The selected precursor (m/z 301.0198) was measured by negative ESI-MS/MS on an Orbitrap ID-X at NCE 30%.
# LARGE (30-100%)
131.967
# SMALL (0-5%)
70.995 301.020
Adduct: [M-H]-
Formula: C15H11ClN2OS
Groups: amide; benzene ring; thiazole; aryl chloride
Smiles: Cc1nc(Cl)sc1C(=O)Nc1cccc2ccccc12
